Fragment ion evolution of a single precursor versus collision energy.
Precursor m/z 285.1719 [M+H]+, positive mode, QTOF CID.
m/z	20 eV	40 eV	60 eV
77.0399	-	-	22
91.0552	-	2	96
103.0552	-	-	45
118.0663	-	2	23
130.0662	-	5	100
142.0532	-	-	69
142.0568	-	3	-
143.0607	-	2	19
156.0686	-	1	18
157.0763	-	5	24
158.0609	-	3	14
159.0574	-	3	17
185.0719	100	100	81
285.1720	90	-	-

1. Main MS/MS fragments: 185.0719 C11H9N2O+, 159.0574 C9H7N2O+, 157.0763 C10H9N2+, 156.0686 C10H8N2+, 143.0607 C9H7N2+, 142.0532 C9H6N2+, 91.0552 C7H7+, 77.0399 C6H5+
2. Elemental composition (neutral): C16H20N4O
3. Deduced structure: c1cccc(C)c1-n1cc(C(=O)N(C)C2CCNC2)cn1
4. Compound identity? N-methyl-1-(2-methylphenyl)-N-(pyrrolidin-3-yl)-1H-pyrazole-4-carboxamide
